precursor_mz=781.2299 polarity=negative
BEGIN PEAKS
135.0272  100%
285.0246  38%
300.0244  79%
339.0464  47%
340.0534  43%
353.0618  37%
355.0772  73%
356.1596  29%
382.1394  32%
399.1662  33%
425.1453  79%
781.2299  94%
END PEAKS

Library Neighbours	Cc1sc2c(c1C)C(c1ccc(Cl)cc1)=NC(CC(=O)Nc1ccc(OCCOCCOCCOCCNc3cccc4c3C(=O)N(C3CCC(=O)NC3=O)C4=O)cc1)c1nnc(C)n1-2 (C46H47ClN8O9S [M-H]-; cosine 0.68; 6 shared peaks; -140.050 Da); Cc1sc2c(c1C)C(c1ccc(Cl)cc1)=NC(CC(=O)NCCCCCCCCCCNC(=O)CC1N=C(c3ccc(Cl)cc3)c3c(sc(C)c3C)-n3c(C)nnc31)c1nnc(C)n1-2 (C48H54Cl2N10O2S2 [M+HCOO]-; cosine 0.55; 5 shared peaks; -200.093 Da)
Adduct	[M-H]-
Formula	C39H39ClN8O6S
Smiles	C(CCCNC(=O)CC1N=C(c2ccc(Cl)cc2)c2c(sc(C)c2C)-n2c(C)nnc21)CC(=O)NCc1cccc2c1C(=O)N(C1CCC(=O)NC1=O)C2=O
Name	PROTAC BET Degrader-10
Instrument	Orbitrap ID-X, MSn scans merged into one pseudo-MS2
Collision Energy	stepped or merged NCE 20/30/40/60
